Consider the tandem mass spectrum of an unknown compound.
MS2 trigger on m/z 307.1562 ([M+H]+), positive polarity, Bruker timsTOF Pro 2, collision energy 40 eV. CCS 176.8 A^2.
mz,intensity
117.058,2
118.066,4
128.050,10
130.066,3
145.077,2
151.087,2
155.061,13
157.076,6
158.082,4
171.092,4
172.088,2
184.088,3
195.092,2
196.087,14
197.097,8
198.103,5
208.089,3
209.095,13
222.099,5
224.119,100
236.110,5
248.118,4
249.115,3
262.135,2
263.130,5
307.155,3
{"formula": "C18H18N4O", "smiles": "Cc1cc(C2CCCN2c2cncc(-c3ccccc3)n2)no1"}
